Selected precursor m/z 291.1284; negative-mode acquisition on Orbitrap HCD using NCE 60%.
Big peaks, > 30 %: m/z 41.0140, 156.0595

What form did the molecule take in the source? [M-H]-. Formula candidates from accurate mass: C14H20N4OS (-0.4 ppm), C14H26ClO2P (-0.7 ppm), C13H22ClFN2O2 (+1.0 ppm), C11H18F2N4O3 (+3.4 ppm), C11H21FN4O2S (-4.3 ppm); 11 CHNOPSFCl formulas within 5 ppm. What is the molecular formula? C14H20N4OS. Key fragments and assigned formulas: 156.0595 C6H10N3S-. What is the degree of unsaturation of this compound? 7. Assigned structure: Cc1cc(C)c(CNc2nc(C(C)(C)C)ns2)c(=O)[nH]1.
